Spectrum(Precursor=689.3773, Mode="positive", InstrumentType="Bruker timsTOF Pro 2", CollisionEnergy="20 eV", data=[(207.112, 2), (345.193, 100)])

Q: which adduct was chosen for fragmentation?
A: [2M+H]+
Q: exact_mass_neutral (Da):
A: 344.1848
Q: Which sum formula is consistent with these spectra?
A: C18H24N4O3
Q: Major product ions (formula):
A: 345.193 C18H25N4O3+
Q: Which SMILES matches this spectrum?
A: COC(=O)c1ccc(CNC(=O)NCC23CC(CN2)C3)nc1C1CC1
